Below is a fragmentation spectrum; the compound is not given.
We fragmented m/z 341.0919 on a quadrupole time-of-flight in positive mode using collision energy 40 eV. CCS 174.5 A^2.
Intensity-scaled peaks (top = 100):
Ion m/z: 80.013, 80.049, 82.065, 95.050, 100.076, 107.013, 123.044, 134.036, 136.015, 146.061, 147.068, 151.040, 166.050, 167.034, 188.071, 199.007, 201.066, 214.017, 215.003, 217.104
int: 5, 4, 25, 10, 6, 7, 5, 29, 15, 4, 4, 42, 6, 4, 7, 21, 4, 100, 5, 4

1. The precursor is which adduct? [M+H]+
2. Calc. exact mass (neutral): 340.0841
3. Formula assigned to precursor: C13H17N4O5S+
4. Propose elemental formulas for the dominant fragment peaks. 214.017 C8H8NO4S+; 151.040 C8H7O3+; 123.044 C7H7O2+; 107.013 C6H3O2+; 95.050 C6H7O+
5. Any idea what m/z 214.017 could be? C8H8NO4S+
6. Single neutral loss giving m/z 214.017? C5H9N3O
7. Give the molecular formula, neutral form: C13H16N4O5S
8. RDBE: 8
9. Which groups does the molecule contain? carboxylic acid; methoxy; sulfonamide; benzene ring
10. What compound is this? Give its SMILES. CCn1cc(CNS(=O)(=O)c2ccc(OC)c(C(=O)O)c2)nn1
11. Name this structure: 5-{[(1-ethyl-1H-1,2,3-triazol-4-yl)methyl]sulfamoyl}-2-methoxybenzoic acid
